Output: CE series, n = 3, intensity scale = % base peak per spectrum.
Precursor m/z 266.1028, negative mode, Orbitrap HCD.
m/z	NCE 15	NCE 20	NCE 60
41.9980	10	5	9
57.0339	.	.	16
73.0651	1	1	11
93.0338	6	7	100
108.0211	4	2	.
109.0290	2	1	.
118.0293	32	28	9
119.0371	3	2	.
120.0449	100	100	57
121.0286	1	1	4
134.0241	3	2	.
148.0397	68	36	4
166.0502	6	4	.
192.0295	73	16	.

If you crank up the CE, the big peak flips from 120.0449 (C7H6NO-) to 93.0338 (C6H5O-).
1. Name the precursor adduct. [M-H]-
2. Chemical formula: C13H17NO5
3. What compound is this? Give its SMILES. CC(C)(C)OC(=O)NC(C(=O)O)c1ccc(O)cc1
